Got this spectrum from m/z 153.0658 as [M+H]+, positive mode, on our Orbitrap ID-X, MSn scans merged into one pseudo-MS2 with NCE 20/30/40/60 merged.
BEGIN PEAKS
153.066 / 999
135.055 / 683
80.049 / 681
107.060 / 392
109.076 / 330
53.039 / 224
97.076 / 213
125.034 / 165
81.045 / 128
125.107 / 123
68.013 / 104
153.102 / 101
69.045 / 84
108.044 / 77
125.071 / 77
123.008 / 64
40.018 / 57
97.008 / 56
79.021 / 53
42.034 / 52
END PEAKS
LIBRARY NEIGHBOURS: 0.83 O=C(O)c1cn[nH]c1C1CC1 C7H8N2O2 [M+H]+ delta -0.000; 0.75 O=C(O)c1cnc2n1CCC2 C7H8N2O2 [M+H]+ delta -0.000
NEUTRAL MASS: 152.0586
FORMULA: C7H8N2O2
FRAGMENTS: 135.055 C7H7N2O+; 125.034 C5H5N2O2+; 109.076 C6H9N2+; 107.060 C6H7N2+; 97.076 C5H9N2+
SMILES: O=C(O)c1cnn2c1CCC2
